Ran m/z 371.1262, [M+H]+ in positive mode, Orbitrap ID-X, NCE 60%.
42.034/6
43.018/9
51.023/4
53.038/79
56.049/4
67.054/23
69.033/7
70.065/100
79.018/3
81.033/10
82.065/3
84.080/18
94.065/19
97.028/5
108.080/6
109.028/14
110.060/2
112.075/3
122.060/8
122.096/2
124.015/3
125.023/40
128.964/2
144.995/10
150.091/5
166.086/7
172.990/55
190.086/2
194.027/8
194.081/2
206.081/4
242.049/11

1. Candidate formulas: C16H23Cl2F3N2 (-0.3 ppm), C16H22N2O6S (-2.5 ppm), C16H19F5O4 (-3.9 ppm); 59 CHNOPSFCl formulas within 5 ppm
2. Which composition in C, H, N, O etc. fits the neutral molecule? C16H22N2O6S
3. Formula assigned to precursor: C16H23N2O6S+
4. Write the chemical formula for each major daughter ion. 172.990 C6H5O4S+, 125.023 C6H5O3+, 70.065 C4H8N+, 67.054 C5H7+, 53.038 C4H5+
5. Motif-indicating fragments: 84.080 = tetrahydropyridinium (piperidine type), 70.065 = pyrrolinium (proline/pyrrolidine immonium)
6. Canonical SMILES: Cc1oc(C(=O)N2CCCC(C(=O)O)C2)cc1S(=O)(=O)N1CCCC1
